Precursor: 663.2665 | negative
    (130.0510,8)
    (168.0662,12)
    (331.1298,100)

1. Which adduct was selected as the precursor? [2M-H]-
2. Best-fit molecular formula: C17H20N2O5
3. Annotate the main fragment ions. 331.1298 C17H19N2O5-, 168.0662 C8H10NO3-, 130.0510 C5H8NO3-
4. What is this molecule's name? 4-[1-(4-methylphenyl)-5-oxopyrrolidine-3-carbonyl]morpholine-2-carboxylic acid
5. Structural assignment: Cc1ccc(N2CC(C(=O)N3CCOC(C(=O)O)C3)CC2=O)cc1
6. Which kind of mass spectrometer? Bruker timsTOF Pro 2
7. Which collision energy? 20/40/60 eV combined
8. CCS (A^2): 251.4
